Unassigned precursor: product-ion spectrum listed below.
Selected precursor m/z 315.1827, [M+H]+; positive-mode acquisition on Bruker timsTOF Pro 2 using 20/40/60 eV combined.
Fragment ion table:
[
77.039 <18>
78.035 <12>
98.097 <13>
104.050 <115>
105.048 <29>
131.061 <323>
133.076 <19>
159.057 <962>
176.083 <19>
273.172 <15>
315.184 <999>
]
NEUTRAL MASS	314.1743
PRECURSOR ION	C17H23N4O2+
FORMULA	C17H22N4O2
RDBE	9
GROUPS	amide, pyridine, piperidine, imidazole
SMILES	CC(=O)N1CCC(CNC(=O)c2ccn3c(C)cnc3c2)CC1
